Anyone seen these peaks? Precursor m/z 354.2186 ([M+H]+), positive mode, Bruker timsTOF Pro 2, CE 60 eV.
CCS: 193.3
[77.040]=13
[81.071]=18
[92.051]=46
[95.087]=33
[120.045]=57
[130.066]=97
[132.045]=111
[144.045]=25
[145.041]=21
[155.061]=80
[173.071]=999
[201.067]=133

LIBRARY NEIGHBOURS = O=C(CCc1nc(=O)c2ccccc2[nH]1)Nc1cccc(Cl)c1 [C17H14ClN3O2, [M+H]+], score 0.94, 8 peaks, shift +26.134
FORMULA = C21H27N3O2
FRAGMENTS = 201.067 C11H9N2O2+, 173.071 C10H9N2O+, 155.061 C10H7N2+, 95.087 C7H11+, 92.051 C6H6N+
GROUPS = amide; benzene ring; pyrrolidine; pyrimidine
SMILES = O=C(CCc1nc2ccccc2c(=O)[nH]1)N1CCCC1CC1CCCC1
